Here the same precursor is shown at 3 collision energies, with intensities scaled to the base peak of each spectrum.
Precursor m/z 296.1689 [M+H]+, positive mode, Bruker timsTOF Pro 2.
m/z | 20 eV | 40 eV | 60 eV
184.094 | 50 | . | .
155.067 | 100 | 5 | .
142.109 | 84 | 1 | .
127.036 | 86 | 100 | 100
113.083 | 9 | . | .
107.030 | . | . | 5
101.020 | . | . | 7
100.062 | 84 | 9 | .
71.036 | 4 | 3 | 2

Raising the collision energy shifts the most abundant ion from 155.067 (C9H9F2+) to 127.036 (C7H5F2+).
Question: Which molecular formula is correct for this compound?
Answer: C14H19F2N5
Question: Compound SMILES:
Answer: CCC(NCc1nnnn1C(C)C)c1cc(F)ccc1F
